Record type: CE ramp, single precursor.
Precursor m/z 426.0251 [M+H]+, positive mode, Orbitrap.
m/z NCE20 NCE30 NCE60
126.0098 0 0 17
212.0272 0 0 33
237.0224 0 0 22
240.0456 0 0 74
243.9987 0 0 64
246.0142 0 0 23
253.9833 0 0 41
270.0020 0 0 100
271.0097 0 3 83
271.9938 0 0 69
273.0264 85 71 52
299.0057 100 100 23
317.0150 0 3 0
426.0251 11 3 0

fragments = 299.0057 C13H7N4OS2+, 273.0264 C12H9N4S2+
formula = C19H12ClN5OS2
smiles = N#Cc1c(N)nc2sc(C(=O)Nc3ccc(Cl)cc3)c(N)c2c1-c1cccs1
